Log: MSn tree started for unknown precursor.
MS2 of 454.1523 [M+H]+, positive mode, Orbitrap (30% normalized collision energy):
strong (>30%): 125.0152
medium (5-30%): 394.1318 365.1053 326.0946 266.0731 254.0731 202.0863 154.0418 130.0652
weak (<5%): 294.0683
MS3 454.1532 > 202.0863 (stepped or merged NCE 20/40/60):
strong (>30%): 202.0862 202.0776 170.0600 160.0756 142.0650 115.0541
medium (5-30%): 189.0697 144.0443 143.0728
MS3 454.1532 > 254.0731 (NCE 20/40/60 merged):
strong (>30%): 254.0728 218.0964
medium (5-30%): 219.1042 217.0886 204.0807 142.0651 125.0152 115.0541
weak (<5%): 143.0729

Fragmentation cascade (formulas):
C24H25ClN3O4+ -(C12H13ClN2O2)-> C12H12NO2+
Proposed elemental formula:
C24H24ClN3O4
Annotated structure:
COC(=O)C(Cc1c[nH]c2ccccc12)NC(=O)C1CC(=O)N(Cc2ccc(Cl)cc2)C1
